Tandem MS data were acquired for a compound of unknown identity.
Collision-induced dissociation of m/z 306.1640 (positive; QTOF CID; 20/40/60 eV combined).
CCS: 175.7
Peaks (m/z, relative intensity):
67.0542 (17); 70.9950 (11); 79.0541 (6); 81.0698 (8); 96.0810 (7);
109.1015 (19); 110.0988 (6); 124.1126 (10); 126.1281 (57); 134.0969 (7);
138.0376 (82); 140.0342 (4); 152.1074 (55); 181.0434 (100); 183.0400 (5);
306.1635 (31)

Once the [M+H]+ adduct is accounted for, M = 306.1640 - 1.0073 = 305.1567 Da.
23 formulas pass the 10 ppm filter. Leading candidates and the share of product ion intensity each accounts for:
C16H23N3OS +1.8 ppm, 96%
C13H21F2N3O3 +5.3 ppm, 73%
C9H20FN9S +6.8 ppm, 83%
Best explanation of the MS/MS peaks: C16H23N3OS (+1.8 ppm, RDBE 7).
Interpretation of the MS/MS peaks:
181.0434 C8H9N2OS+, loss of C8H15N
152.1074 C9H14NO+, loss of C7H10N2S
138.0376 C7H8NS+, loss of C9H16N2O
126.1281 C8H16N+, loss of C8H8N2OS
109.1015 C8H13+, loss of C8H11N3OS
Annotated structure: N-[(2-cyclopropyl-1,3-thiazol-4-yl)methyl]-octahydro-1H-cyclopenta[b]pyridine-1-carboxamide (C16H23N3OS), O=C(NCc1csc(C2CC2)n1)N1CCCC2CCCC21
Isomers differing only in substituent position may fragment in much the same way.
